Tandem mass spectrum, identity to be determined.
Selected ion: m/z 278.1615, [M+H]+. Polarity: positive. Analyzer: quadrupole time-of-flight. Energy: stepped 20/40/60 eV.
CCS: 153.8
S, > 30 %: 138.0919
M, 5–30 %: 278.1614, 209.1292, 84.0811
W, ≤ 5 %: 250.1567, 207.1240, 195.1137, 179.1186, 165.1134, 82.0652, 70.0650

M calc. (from [M+H]+): 278.1615 - 1.0073 = 277.1542 Da
Formula: C13H19N5O2, +1.3 ppm, RDBE 7 (one of 8 candidates at 10 ppm).
Key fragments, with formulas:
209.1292 C11H17N2O2+, loss of C2H3N3
165.1134 C8H13N4+, loss of C5H7NO2
138.0919 C8H12NO+, loss of C5H8N4O
84.0811 C5H10N+, loss of C8H10N4O2
Pieces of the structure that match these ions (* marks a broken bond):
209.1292 *CC1CCCN1C(=O)C1CN(C(C)=O)C1
84.0811 *CC1CCCN1*
All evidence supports C13H19N5O2 with the connectivity CC(=O)N1CC(C(=O)N2CCCC2Cn2ccnn2)C1.
Isomeric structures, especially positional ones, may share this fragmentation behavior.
